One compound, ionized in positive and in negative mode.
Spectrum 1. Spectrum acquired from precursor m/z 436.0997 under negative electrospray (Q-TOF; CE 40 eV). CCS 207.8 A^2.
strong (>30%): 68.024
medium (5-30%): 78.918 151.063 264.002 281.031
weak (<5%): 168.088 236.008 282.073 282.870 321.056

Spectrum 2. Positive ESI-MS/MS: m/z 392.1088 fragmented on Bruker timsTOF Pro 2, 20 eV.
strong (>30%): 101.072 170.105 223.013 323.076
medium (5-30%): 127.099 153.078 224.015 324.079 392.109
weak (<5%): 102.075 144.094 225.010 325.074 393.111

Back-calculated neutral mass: 391.1015 from 436.0997 as [M+HCOO]-; 391.1015 from 392.1088 as [M+H]+.
1. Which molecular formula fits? C17H22BrN5O
2. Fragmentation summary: from the [M+H]+ precursor, 323.076 C15H20BrN2O+, 223.013 C11H12Br+, 170.105 C6H12N5O+, 127.099 C5H11N4+, 101.072 C4H9N2O+
3. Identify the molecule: 1-{2-bromo-6,7,8,9-tetrahydro-5H-benzo[7]annulen-5-yl}-3-[1-(1H-1,2,4-triazol-1-yl)propan-2-yl]urea
4. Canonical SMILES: CC(Cn1cncn1)NC(=O)NC1CCCCc2cc(Br)ccc21
